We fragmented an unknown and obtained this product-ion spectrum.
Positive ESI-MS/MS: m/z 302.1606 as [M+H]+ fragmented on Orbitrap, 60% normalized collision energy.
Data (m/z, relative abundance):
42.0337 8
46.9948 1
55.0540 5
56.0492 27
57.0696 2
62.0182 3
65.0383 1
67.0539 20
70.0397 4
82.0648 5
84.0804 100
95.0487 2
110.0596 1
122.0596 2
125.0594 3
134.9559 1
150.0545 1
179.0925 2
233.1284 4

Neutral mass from [M+H]+: 302.1606 - 1.0073 = 301.1533 Da.
Formula: C15H19N5O2, -1.8 ppm, RDBE 9 (one of 11 candidates at 5 ppm).
Subformula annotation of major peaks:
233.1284 C13H17N2O2+, loss of C2H3N3
84.0804 C5H10N+, loss of C10H10N4O2
82.0648 C5H8N+, loss of C10H12N4O2
70.0397 C2H4N3+, loss of C13H16N2O2
67.0539 C5H7+, loss of C10H13N5O2
56.0492 C3H6N+, loss of C12H14N4O2
55.0540 C4H7+, loss of C11H13N5O2
42.0337 C2H4N+, loss of C13H16N4O2
Pieces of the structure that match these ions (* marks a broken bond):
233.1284 *CC1CCCN1C(=O)Nc1cccc(OC)c1
84.0804 *CC1CCCN1*
82.0648 *CC1CCCN1*
70.0397 *n1cncn1
Result: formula C15H19N5O2, SMILES COc1cccc(NC(=O)N2CCCC2Cn2cncn2)c1
